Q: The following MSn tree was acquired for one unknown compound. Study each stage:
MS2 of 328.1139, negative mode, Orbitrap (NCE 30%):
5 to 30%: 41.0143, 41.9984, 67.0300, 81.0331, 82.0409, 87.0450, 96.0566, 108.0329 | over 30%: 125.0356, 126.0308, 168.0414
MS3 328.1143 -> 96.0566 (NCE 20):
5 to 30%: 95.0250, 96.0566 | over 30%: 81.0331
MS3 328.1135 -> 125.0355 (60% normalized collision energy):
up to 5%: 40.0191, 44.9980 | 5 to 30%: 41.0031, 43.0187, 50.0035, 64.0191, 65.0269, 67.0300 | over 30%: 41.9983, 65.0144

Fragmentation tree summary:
C13H18N3O7- -(C9H12O7)-> C4H6N3-
C13H18N3O7- -(C8H13NO5)-> C5H5N2O2-
adduct	[M-H]-
formula	C13H19N3O7
smiles	n1(C2OC(COC(=O)C(C)C)C(O)C2O)ccc(NO)nc1=O
